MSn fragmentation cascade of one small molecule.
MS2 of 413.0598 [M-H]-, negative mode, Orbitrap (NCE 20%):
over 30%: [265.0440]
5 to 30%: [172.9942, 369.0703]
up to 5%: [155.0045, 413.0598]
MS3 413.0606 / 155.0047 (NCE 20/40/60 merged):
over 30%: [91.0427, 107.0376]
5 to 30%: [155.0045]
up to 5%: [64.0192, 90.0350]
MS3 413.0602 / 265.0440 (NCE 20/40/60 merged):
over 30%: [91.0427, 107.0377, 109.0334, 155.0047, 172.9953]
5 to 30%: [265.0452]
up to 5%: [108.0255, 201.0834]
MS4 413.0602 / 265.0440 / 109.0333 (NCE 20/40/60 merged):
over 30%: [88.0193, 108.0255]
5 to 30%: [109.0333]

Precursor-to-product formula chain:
C20H14FN2O5S-, minus C14H9FNO3 gives C6H5NO2S-
- What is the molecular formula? C20H15FN2O5S
- Please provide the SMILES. O=C(O)c1ccccc1C(=O)Nc1ccc(S(=O)(=O)Nc2ccc(F)cc2)cc1
